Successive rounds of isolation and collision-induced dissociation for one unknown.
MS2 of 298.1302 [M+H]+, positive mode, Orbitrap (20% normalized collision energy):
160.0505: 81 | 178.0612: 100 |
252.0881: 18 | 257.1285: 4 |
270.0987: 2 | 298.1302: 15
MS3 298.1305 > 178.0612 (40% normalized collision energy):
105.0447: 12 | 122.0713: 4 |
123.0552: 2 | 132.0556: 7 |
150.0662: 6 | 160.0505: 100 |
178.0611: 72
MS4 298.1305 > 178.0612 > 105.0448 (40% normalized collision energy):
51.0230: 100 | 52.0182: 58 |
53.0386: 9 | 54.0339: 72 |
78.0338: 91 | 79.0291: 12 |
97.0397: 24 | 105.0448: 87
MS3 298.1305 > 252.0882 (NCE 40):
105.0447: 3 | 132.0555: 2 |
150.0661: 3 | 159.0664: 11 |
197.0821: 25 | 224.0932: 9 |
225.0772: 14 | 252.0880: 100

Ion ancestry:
C15H16N5O2+ -(C2H6O)-> C13H10N5O+
Q: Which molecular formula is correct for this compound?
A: C15H15N5O2
Q: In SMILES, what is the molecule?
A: CCOc1ncccc1NC(=O)c1cnn2ccc(C)nc12
